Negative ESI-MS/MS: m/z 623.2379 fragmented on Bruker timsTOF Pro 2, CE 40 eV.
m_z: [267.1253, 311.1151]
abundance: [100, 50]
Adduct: [2M-H]-
Formula: C16H16N4O3
Smiles: O=C(O)C1(C(=O)Nc2cccc(-c3nc(C4CC4)n[nH]3)c2)CC1
